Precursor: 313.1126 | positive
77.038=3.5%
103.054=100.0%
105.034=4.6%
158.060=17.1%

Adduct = [M+H]+
Formula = C16H16N4OS
Precursor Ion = C16H17N4OS+
Smiles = n1(C2CC2)c(C)nnc1SCc1ncc(-c2ccccc2)o1
Instrument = Bruker timsTOF Pro 2
Collision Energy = 40 eV
Ccs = 175.1
